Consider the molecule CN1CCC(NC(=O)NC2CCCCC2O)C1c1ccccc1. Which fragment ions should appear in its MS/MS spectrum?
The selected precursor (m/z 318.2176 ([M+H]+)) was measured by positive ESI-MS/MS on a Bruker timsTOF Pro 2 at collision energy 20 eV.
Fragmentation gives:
116.1074 2 C6H14NO+
134.0970 3 C9H12N+
160.1127 8 C11H14N+
177.1393 100 C11H17N2+
203.1185 13 C12H15N2O+
318.2184 76 C18H28N3O2+
